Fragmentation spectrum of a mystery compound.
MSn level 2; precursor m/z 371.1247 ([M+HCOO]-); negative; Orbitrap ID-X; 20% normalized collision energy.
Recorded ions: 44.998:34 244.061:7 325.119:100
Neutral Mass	326.1267
Precursor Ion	C19H19N2O6-
Fragments	325.119 C18H17N2O4-
Formula	C18H18N2O4
Smiles	CC(C)CNC(=O)c1ccc2c(c1)C(=O)N(Cc1ccco1)C2=O
Name	2-(2-furylmethyl)-N-isobutyl-1,3-dioxo-5-isoindolinecarboxamide
